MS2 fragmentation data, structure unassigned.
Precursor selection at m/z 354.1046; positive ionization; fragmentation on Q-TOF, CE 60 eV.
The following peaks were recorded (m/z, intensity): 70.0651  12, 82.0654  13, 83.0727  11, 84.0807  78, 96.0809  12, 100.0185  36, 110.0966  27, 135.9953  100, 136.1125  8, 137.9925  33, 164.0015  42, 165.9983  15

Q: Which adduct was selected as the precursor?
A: [M+H]+
Q: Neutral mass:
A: 353.0965
Q: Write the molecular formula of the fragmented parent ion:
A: C16H21ClN3O2S+
Q: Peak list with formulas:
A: 135.9953 C7H3ClN+, 100.0185 C7H2N+, 84.0807 C5H10N+
Q: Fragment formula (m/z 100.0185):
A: C7H2N+
Q: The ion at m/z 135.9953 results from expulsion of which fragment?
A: C9H18N2O2S
Q: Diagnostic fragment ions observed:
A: 70.0651 = pyrrolinium (proline/pyrrolidine immonium)
Q: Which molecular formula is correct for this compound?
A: C16H20ClN3O2S
Q: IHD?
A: 8
Q: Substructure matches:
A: tertiary amine; nitrile; sulfonamide; benzene ring; pyrrolidine; aryl chloride
Q: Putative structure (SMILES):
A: N#Cc1ccc(S(=O)(=O)N2CCCC2CN2CCCC2)cc1Cl
